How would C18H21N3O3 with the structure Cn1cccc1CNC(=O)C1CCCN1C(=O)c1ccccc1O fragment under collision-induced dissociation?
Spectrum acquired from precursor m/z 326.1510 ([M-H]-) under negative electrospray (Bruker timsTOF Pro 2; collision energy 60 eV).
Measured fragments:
80.051 = 54 "C5H6N-"; 93.035 = 46 "C6H5O-"; 114.056 = 32; 118.030 = 100 "C7H4NO-"; 121.030 = 10 "C7H5O2-"; 144.046 = 5 "C9H6NO-"; 178.099 = 10 "C9H12N3O-"; 206.131 = 4 "C11H16N3O-"
